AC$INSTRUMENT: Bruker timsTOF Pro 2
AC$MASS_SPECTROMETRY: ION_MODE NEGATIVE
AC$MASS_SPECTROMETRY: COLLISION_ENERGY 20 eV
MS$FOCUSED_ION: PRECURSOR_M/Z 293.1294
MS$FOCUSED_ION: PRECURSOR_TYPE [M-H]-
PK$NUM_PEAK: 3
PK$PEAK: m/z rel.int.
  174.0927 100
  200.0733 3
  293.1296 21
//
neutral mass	294.1368
precursor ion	C18H17N2O2-
fragments	174.0927 C11H12NO-
formula	C18H18N2O2
rdbe	11
groups	amide, benzene ring
smiles	O=C(NC(C(=O)Nc1ccccc1)c1ccccc1)C1CC1
